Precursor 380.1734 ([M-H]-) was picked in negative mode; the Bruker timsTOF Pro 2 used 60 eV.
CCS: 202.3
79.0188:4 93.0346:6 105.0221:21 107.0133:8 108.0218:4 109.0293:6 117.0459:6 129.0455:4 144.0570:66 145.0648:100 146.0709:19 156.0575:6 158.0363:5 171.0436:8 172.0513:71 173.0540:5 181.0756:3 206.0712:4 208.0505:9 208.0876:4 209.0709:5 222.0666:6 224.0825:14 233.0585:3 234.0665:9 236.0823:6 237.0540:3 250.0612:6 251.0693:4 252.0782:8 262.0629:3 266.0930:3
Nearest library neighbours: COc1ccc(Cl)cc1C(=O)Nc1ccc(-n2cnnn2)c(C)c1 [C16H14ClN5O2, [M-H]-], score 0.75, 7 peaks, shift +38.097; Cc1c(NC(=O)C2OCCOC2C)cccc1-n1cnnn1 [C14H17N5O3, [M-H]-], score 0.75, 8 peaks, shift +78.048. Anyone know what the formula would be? C20H23N5O3. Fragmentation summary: 251.0693 C16H11O3-; 233.0585 C16H9O2-; 171.0436 C11H7O2-; 145.0648 C10H9O-; 144.0570 C8H6N3-. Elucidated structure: CCCOc1ccc(C(=O)Nc2cc(-n3cnnn3)ccc2C)cc1OCC.
